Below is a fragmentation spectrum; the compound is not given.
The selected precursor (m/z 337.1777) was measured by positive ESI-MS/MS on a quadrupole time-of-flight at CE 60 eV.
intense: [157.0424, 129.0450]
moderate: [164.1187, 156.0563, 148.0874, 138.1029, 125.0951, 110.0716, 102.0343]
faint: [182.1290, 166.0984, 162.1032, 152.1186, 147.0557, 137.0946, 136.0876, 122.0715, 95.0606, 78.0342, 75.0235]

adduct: [M+H]+
formula: C18H20N6O
smiles: CC(C)c1nc2n(n1)CC(NC(=O)c1cccc3nccnc13)CC2
